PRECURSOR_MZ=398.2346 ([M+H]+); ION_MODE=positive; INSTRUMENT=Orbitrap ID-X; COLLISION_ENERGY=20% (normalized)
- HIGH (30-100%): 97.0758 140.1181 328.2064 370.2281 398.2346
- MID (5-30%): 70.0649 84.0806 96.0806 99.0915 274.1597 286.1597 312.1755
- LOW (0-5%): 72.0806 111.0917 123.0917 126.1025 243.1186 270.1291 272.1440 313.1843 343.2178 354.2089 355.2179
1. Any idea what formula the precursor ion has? C25H28N5+
2. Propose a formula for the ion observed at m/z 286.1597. C21H20N+
3. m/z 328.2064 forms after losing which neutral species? CH2N4
4. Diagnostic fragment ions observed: 84.0806 = tetrahydropyridinium (piperidine type)
5. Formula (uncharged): C25H27N5
6. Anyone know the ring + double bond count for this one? 15
7. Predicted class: Benzenoids / Dibenzocycloheptenes
8. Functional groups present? tertiary amine; benzene ring
9. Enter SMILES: C1=Cc2ccccc2C(=C2CCN(CCCCc3nn[nH]n3)CC2)c2ccccc21
10. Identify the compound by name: AT-56
